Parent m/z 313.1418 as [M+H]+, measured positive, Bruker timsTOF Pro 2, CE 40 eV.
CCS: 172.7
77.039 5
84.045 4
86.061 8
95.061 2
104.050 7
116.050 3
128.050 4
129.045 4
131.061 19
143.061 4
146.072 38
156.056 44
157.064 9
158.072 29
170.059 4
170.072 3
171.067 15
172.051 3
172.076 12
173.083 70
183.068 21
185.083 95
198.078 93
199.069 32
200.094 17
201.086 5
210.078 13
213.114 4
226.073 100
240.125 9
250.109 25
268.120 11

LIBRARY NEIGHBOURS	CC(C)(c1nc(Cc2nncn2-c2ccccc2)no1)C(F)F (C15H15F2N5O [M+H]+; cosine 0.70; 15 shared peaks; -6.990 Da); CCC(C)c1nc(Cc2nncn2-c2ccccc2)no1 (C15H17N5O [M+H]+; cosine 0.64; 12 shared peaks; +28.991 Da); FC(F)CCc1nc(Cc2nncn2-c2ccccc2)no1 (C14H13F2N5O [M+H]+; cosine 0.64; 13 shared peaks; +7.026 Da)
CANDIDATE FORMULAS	C10H19F3N6S (+0.4 ppm), C15H16N6O2 (+3.4 ppm), C10H14F2N10 (-8.2 ppm); 42 CHNOPSFCl formulas within 10 ppm
FORMULA	C15H16N6O2
NAME	2-methyl-2-{3-[(4-phenyl-4H-1,2,4-triazol-3-yl)methyl]-1,2,4-oxadiazol-5-yl}propanamide
SMILES	CC(C)(C(N)=O)c1nc(Cc2nncn2-c2ccccc2)no1
